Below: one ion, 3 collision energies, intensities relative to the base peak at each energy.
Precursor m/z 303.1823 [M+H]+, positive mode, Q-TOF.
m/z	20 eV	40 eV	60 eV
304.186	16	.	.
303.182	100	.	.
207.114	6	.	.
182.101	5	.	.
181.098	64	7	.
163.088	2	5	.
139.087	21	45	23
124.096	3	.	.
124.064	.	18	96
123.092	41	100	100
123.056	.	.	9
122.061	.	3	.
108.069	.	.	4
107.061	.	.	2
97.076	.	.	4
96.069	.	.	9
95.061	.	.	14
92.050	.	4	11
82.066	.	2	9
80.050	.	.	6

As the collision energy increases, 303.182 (C16H23N4O2+) gives way to 123.092 (C7H11N2+) as the dominant ion.
Q: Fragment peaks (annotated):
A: 181.098 C9H13N2O2+, 139.087 C7H11N2O+, 124.064 C6H8N2O+, 123.092 C7H11N2+, 95.061 C5H7N2+, 92.050 C6H6N+
Q: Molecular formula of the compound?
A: C16H22N4O2
Q: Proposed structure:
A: COc1ccc(C)nc1NC(=O)CC(C)c1c(C)n[nH]c1C
